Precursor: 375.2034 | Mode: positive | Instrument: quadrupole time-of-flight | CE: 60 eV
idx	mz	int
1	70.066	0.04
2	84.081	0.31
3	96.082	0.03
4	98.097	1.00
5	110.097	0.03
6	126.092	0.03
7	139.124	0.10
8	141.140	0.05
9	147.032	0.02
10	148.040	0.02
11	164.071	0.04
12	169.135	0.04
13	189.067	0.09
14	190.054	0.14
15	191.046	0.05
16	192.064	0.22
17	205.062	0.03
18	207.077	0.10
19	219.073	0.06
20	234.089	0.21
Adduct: [M+H]+
Neutral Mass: 374.1954
Candidate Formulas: C19H26N4O4 (+1.9 ppm), C19H26F4N2O (-5.4 ppm), C13H31ClN4O6 (+7.8 ppm); 62 CHNOPSFCl formulas within 10 ppm
Formula: C19H26N4O4
Precursor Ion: C19H27N4O4+
Fragments: 234.089 C11H12N3O3+, 98.097 C6H12N+, 84.081 C5H10N+
Smiles: COc1cc2nc(CN(C)C3CCCCN(C)C3=O)[nH]c(=O)c2cc1OC
